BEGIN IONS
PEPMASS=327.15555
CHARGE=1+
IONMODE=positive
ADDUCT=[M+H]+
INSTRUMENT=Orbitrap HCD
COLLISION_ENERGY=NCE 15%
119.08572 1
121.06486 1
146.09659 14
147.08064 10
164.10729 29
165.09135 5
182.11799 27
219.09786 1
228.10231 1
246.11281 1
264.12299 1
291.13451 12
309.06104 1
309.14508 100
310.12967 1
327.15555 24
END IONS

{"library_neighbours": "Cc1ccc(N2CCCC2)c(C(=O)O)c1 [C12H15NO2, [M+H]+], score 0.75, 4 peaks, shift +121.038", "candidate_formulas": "C15H22N2O6 (+1.5 ppm), C16H18N6O2 (-2.6 ppm), C8H20ClFN10O (-3.5 ppm), C14H17F3N6 (+4.9 ppm); 25 CHNOPSFCl formulas within 5 ppm", "formula": "C15H22N2O6", "class": "Organic acids and derivatives > Carboxylic acids and derivatives > Amino acids, peptides, and analogues", "smiles": "CC(NC(=O)C(N)CC(O)C(=O)O)C(O)C12CC1CC=CC2=O"}
